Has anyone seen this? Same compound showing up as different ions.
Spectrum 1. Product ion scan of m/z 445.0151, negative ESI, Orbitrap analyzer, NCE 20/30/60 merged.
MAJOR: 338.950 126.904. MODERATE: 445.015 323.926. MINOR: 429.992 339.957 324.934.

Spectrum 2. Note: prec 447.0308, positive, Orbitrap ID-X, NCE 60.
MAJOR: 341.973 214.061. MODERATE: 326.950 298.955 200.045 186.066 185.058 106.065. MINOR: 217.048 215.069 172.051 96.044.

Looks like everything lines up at 446.0224 from 445.0151 as [M-H]-, 446.0235 from 447.0308 as [M+H]+ neutral.
Q: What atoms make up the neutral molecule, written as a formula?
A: C18H15IN4O2
Q: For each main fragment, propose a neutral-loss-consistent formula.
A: from the [M+H]+ precursor, 341.973 C11H9IN3O2+; 214.061 C11H8N3O2+; 186.066 C10H8N3O+; 185.058 C10H7N3O+; 106.065 C7H8N+
Q: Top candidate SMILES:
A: COc1cc2c(cc1I)ncc1[nH]c(=O)n(C(C)c3ccccn3)c12
